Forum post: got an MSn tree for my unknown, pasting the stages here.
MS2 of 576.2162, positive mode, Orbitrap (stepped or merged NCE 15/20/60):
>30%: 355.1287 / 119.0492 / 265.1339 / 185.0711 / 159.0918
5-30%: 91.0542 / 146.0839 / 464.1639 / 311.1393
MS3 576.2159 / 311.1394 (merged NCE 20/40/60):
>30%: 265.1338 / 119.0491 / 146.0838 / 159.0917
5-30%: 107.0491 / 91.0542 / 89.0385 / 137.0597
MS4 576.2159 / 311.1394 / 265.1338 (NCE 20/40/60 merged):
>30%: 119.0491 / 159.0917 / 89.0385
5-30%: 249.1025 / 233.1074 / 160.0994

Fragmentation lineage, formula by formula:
C31H34N3O6S+, minus C13H15NO3S gives C18H19N2O3+, minus CH2O2 gives C17H17N2O+
adduct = [M+H]+
formula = C31H33N3O6S
class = Benzenoids > Benzene and substituted derivatives > Benzenesulfonamides
smiles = COc1cc(C(=O)NS(=O)(=O)c2ccccc2C)ccc1Cc1cn(C)c2ccc(NC(=O)OC3CCCC3)cc12
name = zafirlukast
